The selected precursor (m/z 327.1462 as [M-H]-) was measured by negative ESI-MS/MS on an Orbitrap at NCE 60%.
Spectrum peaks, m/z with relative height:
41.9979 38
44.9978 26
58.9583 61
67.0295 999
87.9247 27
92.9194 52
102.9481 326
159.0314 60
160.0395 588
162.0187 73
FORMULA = C17H20N4O3
SMILES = COc1ccc(OC)c2c1cc(C(=O)NCCn1ccnc1)n2C
